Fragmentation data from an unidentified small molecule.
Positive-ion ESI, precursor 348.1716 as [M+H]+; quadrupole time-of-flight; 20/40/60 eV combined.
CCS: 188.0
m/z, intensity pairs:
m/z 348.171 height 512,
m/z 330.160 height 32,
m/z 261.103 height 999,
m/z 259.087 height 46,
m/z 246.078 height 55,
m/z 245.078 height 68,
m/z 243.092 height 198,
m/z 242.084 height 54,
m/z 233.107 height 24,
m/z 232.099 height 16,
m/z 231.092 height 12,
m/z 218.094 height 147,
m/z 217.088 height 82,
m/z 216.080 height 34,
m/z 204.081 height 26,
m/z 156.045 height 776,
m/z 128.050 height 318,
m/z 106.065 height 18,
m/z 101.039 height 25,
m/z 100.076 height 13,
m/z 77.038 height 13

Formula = C21H21N3O2
Smiles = O=C(Nc1cccc(CN2CCOCC2)c1)c1cccc2cccnc12
